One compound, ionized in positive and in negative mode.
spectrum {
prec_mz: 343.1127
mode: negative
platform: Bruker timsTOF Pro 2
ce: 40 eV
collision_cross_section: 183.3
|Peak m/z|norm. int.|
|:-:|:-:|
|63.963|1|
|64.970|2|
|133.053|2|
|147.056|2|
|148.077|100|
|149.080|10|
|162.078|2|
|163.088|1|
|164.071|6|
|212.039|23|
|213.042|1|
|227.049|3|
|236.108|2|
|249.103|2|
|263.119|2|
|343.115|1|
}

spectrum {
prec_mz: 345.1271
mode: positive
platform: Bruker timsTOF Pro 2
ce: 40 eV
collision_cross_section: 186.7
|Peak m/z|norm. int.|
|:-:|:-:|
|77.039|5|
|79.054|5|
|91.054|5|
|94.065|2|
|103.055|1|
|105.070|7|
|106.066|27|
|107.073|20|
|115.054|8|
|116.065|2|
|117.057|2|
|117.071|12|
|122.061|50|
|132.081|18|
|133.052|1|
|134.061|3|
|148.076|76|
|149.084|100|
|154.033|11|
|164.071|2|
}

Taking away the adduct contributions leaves 344.1200 from 343.1127 as [M-H]-; 344.1198 from 345.1271 as [M+H]+.
Which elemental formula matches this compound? C18H20N2O3S
Write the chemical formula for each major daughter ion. from the [M-H]- precursor, 227.049 C9H11N2O3S-, 212.039 C9H10NO3S-, 148.077 C9H10NO-
Proposed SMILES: CC(=O)N(C)c1ccc(S(=O)(=O)NC2CC2c2ccccc2)cc1
